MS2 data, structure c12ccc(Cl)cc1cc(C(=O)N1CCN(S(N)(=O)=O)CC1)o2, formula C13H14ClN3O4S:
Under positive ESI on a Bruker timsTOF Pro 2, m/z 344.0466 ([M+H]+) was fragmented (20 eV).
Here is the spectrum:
Big peaks: m/z 265.0745 [C13H14ClN2O2+]
Mid-size peaks: m/z 178.9899 [C9H4ClO2+]; 222.0320 [C11H9ClNO2+]
Small peaks: m/z 344.0462 [C13H15ClN3O4S+]
Ion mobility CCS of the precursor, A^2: 177.2
